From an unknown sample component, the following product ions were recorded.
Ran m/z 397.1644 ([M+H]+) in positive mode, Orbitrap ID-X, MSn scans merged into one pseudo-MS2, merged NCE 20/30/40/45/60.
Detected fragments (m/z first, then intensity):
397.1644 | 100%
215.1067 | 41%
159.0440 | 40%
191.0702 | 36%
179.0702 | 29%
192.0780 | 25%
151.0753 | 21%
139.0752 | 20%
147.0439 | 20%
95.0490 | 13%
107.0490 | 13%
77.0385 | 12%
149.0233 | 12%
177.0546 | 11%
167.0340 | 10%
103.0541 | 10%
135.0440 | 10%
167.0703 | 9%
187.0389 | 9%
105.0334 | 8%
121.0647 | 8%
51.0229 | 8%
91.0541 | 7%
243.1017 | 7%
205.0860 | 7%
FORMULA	C23H24O6
CLASS	Phenylpropanoids and polyketides > Isoflavonoids
SMILES	COc1cc2c(cc1OC)C1C(=O)c3ccc4c(c3OC1CO2)CC(C(C)C)O4
NAME	Dihydrorotenone
REPORTED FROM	Tephrosia candida
